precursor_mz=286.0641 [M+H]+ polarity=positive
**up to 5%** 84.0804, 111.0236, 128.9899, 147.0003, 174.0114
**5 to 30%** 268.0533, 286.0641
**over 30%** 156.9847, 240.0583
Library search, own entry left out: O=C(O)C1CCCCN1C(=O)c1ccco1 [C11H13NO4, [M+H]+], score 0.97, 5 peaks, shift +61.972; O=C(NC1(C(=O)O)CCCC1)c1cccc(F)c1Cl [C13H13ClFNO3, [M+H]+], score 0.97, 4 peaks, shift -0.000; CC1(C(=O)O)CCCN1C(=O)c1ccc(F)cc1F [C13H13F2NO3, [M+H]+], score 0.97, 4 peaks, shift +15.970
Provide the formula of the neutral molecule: C13H13ClFNO3
Q: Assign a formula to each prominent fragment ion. 268.0533 C13H12ClFNO2+; 240.0583 C12H12ClFNO+; 156.9847 C7H3ClFO+
Structural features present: carboxylic acid, amide, benzene ring, aryl fluoride, aryl chloride
Identify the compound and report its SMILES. O=C(NC1(C(=O)O)CCCC1)c1cc(Cl)ccc1F
Instrument: Orbitrap ID-X
Collision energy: stepped or merged NCE 15/20/60
